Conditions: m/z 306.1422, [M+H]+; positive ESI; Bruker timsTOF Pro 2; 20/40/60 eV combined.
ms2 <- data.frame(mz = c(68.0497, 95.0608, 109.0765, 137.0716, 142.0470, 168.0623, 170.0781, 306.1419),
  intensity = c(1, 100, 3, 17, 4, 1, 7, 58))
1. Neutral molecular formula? C16H17F2N3O
2. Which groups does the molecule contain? amide; benzene ring; pyrazole; aryl fluoride
3. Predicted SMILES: C1Cc2cc(F)cc(F)c2N(C(=O)CCc2cnn(C)c2)C1
